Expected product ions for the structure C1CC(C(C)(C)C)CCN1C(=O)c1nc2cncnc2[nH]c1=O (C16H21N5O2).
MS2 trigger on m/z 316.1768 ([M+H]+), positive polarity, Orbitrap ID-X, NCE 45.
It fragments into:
strong (>30%): 140.1433 [C9H18N+]
medium (5-30%): 149.0458 [C6H5N4O+] 147.0301 [C6H3N4O+] 121.0508 [C5H5N4+] 57.0698 [C4H9+] 56.0494 [C3H6N+]
weak (<5%): 142.1590 [C9H20N+] 112.0756 [C6H10NO+] 97.1011 [C7H13+] 84.0807 [C5H10N+] 69.0698 [C5H9+] 55.0542 [C4H7+]
